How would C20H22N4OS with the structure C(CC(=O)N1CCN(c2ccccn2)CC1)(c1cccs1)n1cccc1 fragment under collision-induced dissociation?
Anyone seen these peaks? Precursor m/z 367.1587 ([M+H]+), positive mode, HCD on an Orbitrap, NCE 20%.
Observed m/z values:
big peaks (>30%): m/z 300.116, 164.118, 137.005
mid-size peaks (5-30%): m/z 190.097
small peaks (<5%): m/z 367.158, 162.102
